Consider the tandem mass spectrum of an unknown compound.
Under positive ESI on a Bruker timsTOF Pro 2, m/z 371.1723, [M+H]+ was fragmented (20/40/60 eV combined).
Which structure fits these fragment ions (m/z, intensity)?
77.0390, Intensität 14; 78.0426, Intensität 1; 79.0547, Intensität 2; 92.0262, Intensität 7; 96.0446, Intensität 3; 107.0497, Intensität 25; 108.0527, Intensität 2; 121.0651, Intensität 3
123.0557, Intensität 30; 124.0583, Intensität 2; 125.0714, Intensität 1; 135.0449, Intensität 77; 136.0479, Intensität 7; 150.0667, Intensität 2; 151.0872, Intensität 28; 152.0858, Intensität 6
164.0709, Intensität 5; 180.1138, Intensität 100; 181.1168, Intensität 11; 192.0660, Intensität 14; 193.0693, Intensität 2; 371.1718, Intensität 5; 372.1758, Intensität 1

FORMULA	C19H22N4O4
SMILES	C1c2c(ncnc2OCC)CCN1C(=O)CNC(=O)c1cccc(OC)c1
